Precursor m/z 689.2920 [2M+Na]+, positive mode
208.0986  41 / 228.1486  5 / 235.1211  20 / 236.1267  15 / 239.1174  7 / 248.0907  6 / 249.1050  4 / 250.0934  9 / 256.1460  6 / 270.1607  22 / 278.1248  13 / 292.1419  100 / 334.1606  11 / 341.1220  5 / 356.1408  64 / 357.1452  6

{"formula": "C17H23N3O2S", "fragments": "292.1419 C16H19N3NaO+, 249.1050 C13H17N2OS+", "smiles": "CC(CS(C)=O)N(C)C(=O)c1cc(N(C)C)c2ccccc2n1", "instrument": "Bruker timsTOF Pro 2", "collision_energy": "60 eV", "ccs": "254.6"}
